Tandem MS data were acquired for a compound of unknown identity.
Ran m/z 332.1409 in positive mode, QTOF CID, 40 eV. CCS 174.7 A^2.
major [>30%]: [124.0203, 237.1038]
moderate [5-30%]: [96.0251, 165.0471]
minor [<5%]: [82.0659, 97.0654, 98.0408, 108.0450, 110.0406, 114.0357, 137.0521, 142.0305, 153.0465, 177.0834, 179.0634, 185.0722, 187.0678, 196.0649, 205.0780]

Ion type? [M+H]+
Suggest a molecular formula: C17H18FN3O3
Candidate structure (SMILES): COC1CC(COc2cccnc2)N(C(=O)c2ncccc2F)C1
